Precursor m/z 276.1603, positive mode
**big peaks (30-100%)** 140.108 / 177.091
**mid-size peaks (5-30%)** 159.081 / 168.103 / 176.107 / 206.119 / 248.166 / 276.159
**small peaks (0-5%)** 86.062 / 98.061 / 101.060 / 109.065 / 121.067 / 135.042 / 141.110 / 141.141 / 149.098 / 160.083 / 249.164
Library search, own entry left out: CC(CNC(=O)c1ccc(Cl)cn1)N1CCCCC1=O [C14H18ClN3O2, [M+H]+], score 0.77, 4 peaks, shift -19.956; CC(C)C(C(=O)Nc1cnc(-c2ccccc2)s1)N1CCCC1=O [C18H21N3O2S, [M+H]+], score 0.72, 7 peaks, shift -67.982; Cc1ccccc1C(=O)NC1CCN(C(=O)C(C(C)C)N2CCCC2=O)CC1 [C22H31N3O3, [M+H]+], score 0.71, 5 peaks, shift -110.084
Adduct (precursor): [M+H-NH3]+
Possible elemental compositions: C14H29O4P (-2.6 ppm), C16H24N2O3 (+3.0 ppm), C14H26F2N2S (+3.8 ppm), C11H25ClN6O (+5.9 ppm), C16H24F4 (-6.3 ppm); 14 CHNOPSFCl formulas within 10 ppm
Molecular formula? C16H24N2O3
Annotate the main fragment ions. 248.166 C15H22NO2+, 177.091 C11H13O2+, 140.108 C8H14NO+
Losses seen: CO (carbon monoxide) to 248.166
Predicted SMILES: Cc1ccccc1OCCCC(=O)NCC(C)(C)C(N)=O
MS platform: Bruker timsTOF Pro 2
CE: 20 eV
